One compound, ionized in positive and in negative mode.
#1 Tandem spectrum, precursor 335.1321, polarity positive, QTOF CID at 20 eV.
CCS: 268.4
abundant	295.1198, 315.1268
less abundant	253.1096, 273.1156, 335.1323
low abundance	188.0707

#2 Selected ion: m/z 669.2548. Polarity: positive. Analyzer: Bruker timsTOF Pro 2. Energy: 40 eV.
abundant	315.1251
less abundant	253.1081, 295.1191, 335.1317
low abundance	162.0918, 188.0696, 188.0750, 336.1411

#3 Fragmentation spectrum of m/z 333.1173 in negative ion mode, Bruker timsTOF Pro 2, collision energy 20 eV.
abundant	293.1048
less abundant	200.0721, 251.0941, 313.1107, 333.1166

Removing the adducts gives 334.1248 from 335.1321 as [M+H]+; 334.1238 from 669.2548 as [2M+H]+; 334.1246 from 333.1173 as [M-H]-.
1. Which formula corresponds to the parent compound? C16H16F2N4O2
2. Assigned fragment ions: from the [M+H]+ precursor, 315.1268 C16H16FN4O2+; 295.1198 C16H15N4O2+; 188.0707 C11H10NO2+
3. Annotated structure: CC(=O)N1CCc2cc(C(=O)Nc3c(C(F)F)n[nH]c3C)ccc21
